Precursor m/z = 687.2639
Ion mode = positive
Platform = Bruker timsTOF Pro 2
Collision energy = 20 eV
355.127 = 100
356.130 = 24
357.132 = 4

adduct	[2M+Na]+
formula	C17H20N2O5
